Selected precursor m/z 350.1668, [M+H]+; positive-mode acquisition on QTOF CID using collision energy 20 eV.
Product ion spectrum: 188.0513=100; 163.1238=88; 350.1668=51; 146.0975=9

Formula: C21H20FN3O
Smiles: NC1CN(C(=O)c2c[nH]cc2-c2ccc(F)cc2)CC1c1ccccc1
